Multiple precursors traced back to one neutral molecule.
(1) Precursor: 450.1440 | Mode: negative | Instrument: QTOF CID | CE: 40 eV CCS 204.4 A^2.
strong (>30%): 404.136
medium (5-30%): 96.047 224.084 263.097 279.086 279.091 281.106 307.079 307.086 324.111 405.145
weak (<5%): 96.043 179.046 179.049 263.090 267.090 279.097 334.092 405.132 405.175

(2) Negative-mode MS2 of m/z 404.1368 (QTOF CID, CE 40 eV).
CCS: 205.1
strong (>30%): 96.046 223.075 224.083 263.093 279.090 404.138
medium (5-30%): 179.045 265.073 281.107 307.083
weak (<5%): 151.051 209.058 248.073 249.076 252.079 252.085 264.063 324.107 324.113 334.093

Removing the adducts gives 405.1458 from 450.1440 as [M+HCOO]-; 405.1441 from 404.1368 as [M-H]-.
{"formula": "C21H19N5O4", "fragments": "from the [M+HCOO]- precursor, 404.136 C21H18N5O4-; 324.111 C16H14N5O3-; 281.106 C15H13N4O2-; 279.091 C15H11N4O2-; 96.047 C5H6NO-", "name": "N-[(furan-2-yl)methyl]-2-[(3-{1-methyl-2-oxo-1H,2H,3H-imidazo[4,5-b]pyridin-6-yl}phenyl)formamido]acetamide", "smiles": "Cn1c(=O)[nH]c2ncc(-c3cccc(C(=O)NCC(=O)NCc4ccco4)c3)cc21"}
